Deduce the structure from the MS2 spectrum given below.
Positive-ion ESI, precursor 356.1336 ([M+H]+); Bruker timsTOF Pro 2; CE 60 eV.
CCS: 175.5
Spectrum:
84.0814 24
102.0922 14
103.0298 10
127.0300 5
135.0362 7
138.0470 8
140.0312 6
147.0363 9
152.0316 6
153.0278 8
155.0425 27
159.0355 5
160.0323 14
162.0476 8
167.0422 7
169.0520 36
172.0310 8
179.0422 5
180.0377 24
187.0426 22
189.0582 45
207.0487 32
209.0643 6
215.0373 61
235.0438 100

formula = C15H16F3N5O2
smiles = O=C(Nc1ccn(-c2ncccc2C(F)(F)F)n1)N1CCCC1CO
